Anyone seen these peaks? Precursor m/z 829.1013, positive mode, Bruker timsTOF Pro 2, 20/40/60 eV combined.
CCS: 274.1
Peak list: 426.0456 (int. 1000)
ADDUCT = [2M+Na]+
FORMULA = C19H17NO5S2
